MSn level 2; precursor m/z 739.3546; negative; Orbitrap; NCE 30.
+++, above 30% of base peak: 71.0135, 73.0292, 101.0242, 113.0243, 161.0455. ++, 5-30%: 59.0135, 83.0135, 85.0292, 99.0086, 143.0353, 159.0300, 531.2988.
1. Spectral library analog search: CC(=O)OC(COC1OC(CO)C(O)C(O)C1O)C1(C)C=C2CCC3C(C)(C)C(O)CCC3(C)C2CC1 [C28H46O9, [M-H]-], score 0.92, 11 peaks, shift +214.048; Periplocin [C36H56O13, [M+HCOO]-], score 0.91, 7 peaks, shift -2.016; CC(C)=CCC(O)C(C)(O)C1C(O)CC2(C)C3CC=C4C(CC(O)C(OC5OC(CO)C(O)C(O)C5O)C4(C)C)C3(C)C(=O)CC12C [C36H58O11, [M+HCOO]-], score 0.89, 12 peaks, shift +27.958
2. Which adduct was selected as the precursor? [M+HCOO]-
3. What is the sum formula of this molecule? C36H54O13
4. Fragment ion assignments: 161.0455 C6H9O5-; 101.0242 C4H5O3-; 71.0135 C3H3O2-
5. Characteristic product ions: 113.0243 = hexuronic-acid or hexose ring fragment, 59.0135 = acetate or sugar cross-ring ion
6. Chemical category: Lipids and lipid-like molecules > Steroids and steroid derivatives > Steroid lactones
7. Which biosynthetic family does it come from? Terpenoids; Steroids; Cardenolides
8. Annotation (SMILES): COC1CC(OC2CCC3(C=O)C(CCC4C3CCC3(C)C(C5=CC(=O)OC5)CCC43O)C2)OC(C)C1OC1OC(CO)C(O)C(O)C1O
9. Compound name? Boivinide c
10. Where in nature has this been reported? Strophanthus boivinii
